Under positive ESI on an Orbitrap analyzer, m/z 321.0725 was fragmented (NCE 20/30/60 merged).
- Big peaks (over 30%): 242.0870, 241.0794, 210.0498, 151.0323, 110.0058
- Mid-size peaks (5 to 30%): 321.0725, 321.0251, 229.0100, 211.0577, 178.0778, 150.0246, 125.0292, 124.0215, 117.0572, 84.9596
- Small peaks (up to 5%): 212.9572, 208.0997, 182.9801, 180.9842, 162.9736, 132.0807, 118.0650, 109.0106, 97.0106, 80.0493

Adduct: [M+H]+
Formula: C15H16N2O2S2
Smiles: Cc1ccccc1C1CC(c2cccs2)=NN1S(C)(=O)=O
